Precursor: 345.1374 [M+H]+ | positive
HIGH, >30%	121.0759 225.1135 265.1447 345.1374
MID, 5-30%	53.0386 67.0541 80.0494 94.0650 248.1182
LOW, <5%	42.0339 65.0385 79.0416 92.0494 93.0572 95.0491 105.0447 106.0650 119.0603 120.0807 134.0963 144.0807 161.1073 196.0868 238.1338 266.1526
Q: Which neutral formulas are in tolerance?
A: C17H20N4O2S (-1.7 ppm), C9H22ClFN8OS (-2.5 ppm), C14H21FN4O3S (-5.0 ppm); 33 CHNOPSFCl formulas within 5 ppm
Q: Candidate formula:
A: C17H20N4O2S
Q: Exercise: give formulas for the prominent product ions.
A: 265.1447 C16H17N4+; 248.1182 C16H14N3+; 225.1135 C13H13N4+; 196.0868 C12H10N3+; 121.0759 C7H9N2+; 80.0494 C5H6N+; 79.0416 C5H5N+; 53.0386 C4H5+
Q: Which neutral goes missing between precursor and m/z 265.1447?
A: CH4O2S
Q: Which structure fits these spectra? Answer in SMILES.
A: CS(=O)(=O)C1CCN(c2nc(-c3cccnc3)nc3c2CCC3)C1
Q: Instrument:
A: Orbitrap ID-X, MSn scans merged into one pseudo-MS2
Q: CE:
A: NCE 20/40/45/60 merged
